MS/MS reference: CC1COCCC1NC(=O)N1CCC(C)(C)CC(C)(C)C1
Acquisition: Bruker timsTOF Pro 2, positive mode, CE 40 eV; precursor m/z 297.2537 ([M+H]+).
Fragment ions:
69.034 61 C4H5O+
69.070 13 C5H9+
71.086 12 C5H11+
83.049 100 C5H7O+
83.086 24 C6H11+
97.065 34 C6H9O+
98.062 12 C5H8NO+
98.097 14 C6H12N+
100.076 25 C5H10NO+
112.076 75 C6H10NO+
126.092 61 C7H12NO+
126.128 30 C8H16N+
140.107 21 C8H14NO+
140.144 22 C9H18N+
156.175 34 C10H22N+
165.128 8 C11H17O+
182.155 84 C11H20NO+
199.181 10 C11H23N2O+
CCS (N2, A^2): 174.1
